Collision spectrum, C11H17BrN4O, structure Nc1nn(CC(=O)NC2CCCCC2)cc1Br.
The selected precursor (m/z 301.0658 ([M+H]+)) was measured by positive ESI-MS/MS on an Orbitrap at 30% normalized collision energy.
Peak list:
55.054 (10, C4H7+), 83.085 (15, C6H11+), 140.069 (2, C5H8N4O+), 161.966 (7, C3H5BrN3+), 173.966 (100, C4H5BrN3+), 200.977 (10, C5H6BrN4+), 218.988 (66, C5H8BrN4O+), 301.066 (13, C11H18BrN4O+)
